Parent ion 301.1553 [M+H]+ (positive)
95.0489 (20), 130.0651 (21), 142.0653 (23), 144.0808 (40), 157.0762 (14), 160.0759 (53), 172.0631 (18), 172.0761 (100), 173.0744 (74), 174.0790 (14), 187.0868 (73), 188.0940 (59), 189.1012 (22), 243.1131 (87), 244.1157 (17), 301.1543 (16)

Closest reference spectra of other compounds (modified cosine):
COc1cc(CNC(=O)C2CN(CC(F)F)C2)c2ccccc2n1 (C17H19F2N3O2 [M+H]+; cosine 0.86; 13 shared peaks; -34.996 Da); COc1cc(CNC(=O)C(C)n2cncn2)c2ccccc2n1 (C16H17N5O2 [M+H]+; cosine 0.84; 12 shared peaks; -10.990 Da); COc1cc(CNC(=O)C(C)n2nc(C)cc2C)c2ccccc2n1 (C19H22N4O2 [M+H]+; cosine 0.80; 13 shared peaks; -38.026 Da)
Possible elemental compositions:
C9H22ClFN6O2 (+1.1 ppm), C14H21FN2O4 (-1.7 ppm), C17H20N2O3 (+2.1 ppm), C16H25ClO3 (-4.0 ppm), C9H25ClN6OS (-6.3 ppm); 33 CHNOPSFCl formulas within 10 ppm
Write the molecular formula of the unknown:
C17H20N2O3
Which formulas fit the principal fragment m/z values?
243.1131 C14H15N2O2+, 187.0868 C11H11N2O+, 172.0761 C11H10NO+
Number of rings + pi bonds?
9
What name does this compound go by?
3-hydroxy-N-[(2-methoxyquinolin-4-yl)methyl]-3-methylcyclobutane-1-carboxamide
Annotation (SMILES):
COc1cc(CNC(=O)C2CC(C)(O)C2)c2ccccc2n1
Instrument:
Bruker timsTOF Pro 2
CE:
40 eV
Collision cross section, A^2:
170.5
